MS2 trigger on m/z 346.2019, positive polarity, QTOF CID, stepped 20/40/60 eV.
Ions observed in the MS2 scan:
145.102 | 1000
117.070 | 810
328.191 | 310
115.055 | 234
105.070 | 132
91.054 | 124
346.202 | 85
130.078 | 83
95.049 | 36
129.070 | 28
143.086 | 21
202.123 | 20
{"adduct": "[M+H]+", "fragments": "328.191 C20H26NO3+; 145.102 C11H13+; 130.078 C10H10+; 117.070 C9H9+; 115.055 C9H7+; 105.070 C8H9+; 95.049 C6H7O+; 91.054 C7H7+", "formula": "C20H27NO4", "rdbe": "8", "name": "3-{[1-(2-methylphenyl)cyclobutyl]formamido}-2-(oxan-4-yl)propanoic acid", "smiles": "Cc1ccccc1C1(C(=O)NCC(C(=O)O)C2CCOCC2)CCC1"}
